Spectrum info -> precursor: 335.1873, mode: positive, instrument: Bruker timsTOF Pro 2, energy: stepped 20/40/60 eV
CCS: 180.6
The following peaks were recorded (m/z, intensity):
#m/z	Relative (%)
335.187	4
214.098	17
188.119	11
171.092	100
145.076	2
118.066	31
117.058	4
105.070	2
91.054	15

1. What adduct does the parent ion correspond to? [M+H]+
2. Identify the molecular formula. C20H22N4O
3. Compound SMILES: CC(NC(=O)NCCc1ccccc1)c1nc(-c2ccccc2)c[nH]1
